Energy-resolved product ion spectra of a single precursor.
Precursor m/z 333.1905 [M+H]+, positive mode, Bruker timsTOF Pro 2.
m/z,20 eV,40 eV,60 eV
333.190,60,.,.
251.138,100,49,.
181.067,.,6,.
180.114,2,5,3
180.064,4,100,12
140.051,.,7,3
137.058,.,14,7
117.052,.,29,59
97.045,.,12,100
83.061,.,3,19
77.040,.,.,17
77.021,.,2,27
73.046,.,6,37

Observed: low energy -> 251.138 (C11H18F3N2O+) base peak; high energy -> 97.045 (C6H6F+) base peak.
1. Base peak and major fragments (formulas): 251.138 C11H18F3N2O+, 180.064 C7H9F3NO+, 137.058 C6H8F3+, 117.052 C6H7F2+, 97.045 C6H6F+, 83.061 C4H7N2+, 77.021 C3H3F2+, 73.046 C4H6F+
2. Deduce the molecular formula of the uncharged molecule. C15H23F3N4O
3. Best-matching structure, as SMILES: Cc1nccn1CC(C)CNC(=O)N1CC(C)(CC(F)(F)F)C1
